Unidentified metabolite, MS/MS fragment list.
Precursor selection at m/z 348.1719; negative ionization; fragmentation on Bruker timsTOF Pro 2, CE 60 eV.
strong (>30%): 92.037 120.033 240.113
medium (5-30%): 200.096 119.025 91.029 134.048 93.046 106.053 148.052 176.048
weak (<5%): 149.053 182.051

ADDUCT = [M-H]-
FORMULA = C21H23N3O2
SMILES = CN(Cc1ccccc1)C(=O)c1ccc(NC(=O)C2(C)CC=CC2)nc1
